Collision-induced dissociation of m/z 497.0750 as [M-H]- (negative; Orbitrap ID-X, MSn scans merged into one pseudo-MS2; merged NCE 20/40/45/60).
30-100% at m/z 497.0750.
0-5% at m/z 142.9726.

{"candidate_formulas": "C14H17ClF2N8O8 (-0.6 ppm), C23H14ClF3N6O2 (+0.8 ppm), C25H23ClN2O3S2 (-3.2 ppm), C33H19ClOS (-4.5 ppm); 287 CHNOPSFCl formulas within 5 ppm", "formula": "C25H23ClN2O3S2", "smiles": "c1ccc(Cl)c(SC2C(=O)CC(c3ccc(N4CCOCC4)cc3)(c3ccsc3)NC2=O)c1"}
